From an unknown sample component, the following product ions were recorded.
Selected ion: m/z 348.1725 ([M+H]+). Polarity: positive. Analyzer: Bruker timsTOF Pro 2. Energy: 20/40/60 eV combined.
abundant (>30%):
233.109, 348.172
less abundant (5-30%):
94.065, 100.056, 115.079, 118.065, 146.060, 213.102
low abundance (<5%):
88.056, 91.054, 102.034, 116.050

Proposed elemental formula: C18H22FN3O3. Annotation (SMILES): N#Cc1cccc(OCCN2CC(F)CC2C(=O)N2CCOCC2)c1.
